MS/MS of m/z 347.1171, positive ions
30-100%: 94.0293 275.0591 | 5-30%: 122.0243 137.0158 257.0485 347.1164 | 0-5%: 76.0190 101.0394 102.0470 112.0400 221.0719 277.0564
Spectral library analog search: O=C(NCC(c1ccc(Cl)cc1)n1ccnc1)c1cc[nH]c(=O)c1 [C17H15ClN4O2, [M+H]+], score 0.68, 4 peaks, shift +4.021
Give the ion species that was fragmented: [M+H]+
State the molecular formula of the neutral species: C18H19ClN2O3
Main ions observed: 275.0591 C14H12ClN2O2+, 257.0485 C14H10ClN2O+, 137.0158 C8H6Cl+, 122.0243 C6H4NO2+, 112.0400 C5H6NO2+, 102.0470 C8H6+, 94.0293 C5H4NO+
Output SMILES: O=C(c1cc(O)ccn1)N1CC(c2cccc(Cl)c2)OCC1(C)C
Known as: 2-[2-(3-chlorophenyl)-5,5-dimethylmorpholine-4-carbonyl]pyridin-4-ol
MS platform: Bruker timsTOF Pro 2
CE: 20/40/60 eV combined
CCS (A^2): 174.4
